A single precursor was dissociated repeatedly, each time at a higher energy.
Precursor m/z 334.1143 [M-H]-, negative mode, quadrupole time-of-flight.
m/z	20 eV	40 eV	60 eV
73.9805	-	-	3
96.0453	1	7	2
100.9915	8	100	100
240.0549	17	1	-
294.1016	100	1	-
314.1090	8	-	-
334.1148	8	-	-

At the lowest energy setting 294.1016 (C14H17ClN3O2-) is the base peak; at the highest, 100.9915 (C3H2ClN2-) is.
FRAGMENTS	294.1016 C14H17ClN3O2-, 240.0549 C10H11ClN3O2-, 100.9915 C3H2ClN2-
FORMULA	C14H20ClF2N3O2
SMILES	C(=O)(CC(F)(F)CC)NC1CC(Cn2cc(Cl)cn2)CC1O
